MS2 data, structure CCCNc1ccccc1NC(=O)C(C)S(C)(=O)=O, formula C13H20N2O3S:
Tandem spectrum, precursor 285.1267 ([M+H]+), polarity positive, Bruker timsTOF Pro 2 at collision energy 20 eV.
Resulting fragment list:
m/z;相対強度 %
285.1272;100
177.1032;25
206.1422;16
243.0806;14
146.0847;8
188.1317;6
159.0928;5
151.1236;5
187.1241;4
150.1160;3
145.0772;3
164.0952;3
205.1343;2
121.0768;2
CCS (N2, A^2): 161.3
